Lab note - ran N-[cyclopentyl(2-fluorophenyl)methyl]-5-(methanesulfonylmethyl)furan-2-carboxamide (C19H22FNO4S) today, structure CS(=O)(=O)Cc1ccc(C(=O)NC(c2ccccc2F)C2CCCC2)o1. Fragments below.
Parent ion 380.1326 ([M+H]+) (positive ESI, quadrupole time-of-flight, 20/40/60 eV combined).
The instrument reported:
79.0179: 2 = C5H3O+
81.0700: 5 = C6H9+
83.0293: 3
96.0447: 2 = C5H6NO+
109.0453: 100 = C7H6F+
123.0611: 2 = C8H8F+
124.0398: 21 = C6H6NO2+
135.0609: 12 = C9H8F+
177.1080: 40 = C12H14F+
204.0331: 11 = C7H10NO4S+
380.1325: 5 = C19H23FNO4S+
CCS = 189.0
